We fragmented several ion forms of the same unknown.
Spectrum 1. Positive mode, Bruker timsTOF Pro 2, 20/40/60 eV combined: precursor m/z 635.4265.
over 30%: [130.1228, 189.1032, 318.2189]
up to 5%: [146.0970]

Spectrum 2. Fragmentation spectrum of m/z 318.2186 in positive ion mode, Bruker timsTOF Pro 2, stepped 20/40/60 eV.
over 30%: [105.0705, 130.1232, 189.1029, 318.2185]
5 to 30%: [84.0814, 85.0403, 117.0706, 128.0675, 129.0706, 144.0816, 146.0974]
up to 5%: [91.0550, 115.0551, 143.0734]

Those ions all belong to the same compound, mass 317.2096 from 635.4265 as [2M+H]+; 317.2113 from 318.2186 as [M+H]+.
FORMULA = C18H27N3O2
FRAGMENTS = from the [M+H]+ precursor, 189.1029 C11H13N2O+; 146.0974 C10H12N+; 130.1232 C7H16NO+; 105.0705 C8H9+; 84.0814 C5H10N+
SMILES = CCOC1CCN(C(=O)NCC2Cc3ccccc3CN2)CC1
